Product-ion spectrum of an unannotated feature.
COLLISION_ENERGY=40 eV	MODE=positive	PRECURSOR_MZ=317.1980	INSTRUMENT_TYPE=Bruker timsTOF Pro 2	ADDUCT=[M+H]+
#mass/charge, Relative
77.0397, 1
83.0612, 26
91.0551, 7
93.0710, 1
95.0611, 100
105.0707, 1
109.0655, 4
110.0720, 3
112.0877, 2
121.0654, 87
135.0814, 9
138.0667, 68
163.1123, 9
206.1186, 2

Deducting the [M+H]+ adduct from the precursor gives 317.1980 - 1.0073 = 316.1907 Da.
Of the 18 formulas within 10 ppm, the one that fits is C17H24N4O2 (+2.5 ppm, RDBE 8).
Reading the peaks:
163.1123 C11H15O+, loss of C6H10N4O
138.0667 C6H8N3O+, loss of C11H17NO
135.0814 C9H11O+, loss of C8H14N4O
95.0611 C5H7N2+, loss of C12H18N2O2
83.0612 C4H7N2+, loss of C13H18N2O2
Substructures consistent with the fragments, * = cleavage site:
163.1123 *CC(C)(C)c1cccc(OC)c1
138.0667 *C(=O)NCc1ccnn1C
95.0611 *Cc1ccnn1C
83.0612 *c1ccnn1C
Formula C17H24N4O2 - structure COc1cccc(C(C)(C)CNC(=O)NCc2ccnn2C)c1.
